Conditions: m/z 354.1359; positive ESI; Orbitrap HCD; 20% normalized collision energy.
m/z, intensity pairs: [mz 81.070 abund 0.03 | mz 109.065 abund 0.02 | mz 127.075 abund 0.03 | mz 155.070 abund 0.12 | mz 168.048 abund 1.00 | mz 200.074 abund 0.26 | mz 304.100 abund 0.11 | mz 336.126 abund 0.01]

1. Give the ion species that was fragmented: [M+H]+
2. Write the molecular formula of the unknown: C17H23NO5S
3. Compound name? 2-({[3-(methoxycarbonyl)-5-propylthien-2-yl]amino}carbonyl)cyclohexanecarboxylic acid
4. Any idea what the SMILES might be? CCCc1cc(C(=O)OC)c(NC(=O)C2CCCCC2C(=O)O)s1
